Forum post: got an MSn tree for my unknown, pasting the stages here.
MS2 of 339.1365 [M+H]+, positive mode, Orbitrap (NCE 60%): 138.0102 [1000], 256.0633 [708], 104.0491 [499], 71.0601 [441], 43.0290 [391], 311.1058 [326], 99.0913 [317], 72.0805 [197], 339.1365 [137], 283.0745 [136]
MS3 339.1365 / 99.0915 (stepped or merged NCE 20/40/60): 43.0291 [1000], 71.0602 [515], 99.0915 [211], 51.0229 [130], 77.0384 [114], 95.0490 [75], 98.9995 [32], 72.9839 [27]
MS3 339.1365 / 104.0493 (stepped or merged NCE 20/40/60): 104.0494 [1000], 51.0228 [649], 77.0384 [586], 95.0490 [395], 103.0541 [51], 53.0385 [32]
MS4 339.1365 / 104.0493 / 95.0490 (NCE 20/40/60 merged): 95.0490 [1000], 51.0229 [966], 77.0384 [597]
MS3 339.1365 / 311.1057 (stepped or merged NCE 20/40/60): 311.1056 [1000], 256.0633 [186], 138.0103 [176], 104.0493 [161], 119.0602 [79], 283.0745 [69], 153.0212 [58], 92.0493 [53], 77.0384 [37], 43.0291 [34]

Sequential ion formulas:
C19H20ClN4+, minus C2H4 gives C17H16ClN4+
formula: C19H19ClN4
smiles: CCN(CC)c1nc(-c2ccc(Cl)cc2)nnc1-c1ccccc1
name: N-[3-(4-chlorophenyl)-6-phenyl-1,2,4-triazin-5-yl]-N,N-diethylamine
